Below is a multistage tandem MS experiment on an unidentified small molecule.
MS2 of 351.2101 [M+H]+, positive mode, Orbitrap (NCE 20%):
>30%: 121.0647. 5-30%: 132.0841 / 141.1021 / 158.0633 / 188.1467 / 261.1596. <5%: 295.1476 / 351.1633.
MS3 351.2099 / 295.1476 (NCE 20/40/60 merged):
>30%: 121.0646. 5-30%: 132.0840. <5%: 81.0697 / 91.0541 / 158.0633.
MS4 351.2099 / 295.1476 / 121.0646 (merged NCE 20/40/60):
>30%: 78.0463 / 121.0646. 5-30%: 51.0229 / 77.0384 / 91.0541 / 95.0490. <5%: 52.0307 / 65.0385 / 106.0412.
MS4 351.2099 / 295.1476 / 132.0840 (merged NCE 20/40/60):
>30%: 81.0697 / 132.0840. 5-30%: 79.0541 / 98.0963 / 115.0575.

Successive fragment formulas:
C19H31N2O2S+, minus C4H8 gives C15H23N2O2S+, minus C7H14N2OS gives C8H9O+
C19H31N2O2S+, minus C4H8 gives C15H23N2O2S+, minus C9H9NO2 gives C6H14NS+
Molecular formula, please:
C19H30N2O2S
Proposed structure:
c1(CNC(=O)N2CCCCC2CSC(C)(C)C)ccc(OC)cc1
